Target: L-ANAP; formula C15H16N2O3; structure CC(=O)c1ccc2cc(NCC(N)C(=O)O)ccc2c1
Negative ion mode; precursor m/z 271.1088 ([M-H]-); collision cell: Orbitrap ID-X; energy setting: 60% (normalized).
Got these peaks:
ProductMz,rel_int
184.0766,100
141.0583,62
142.0660,20
74.0244,3
144.0453,3
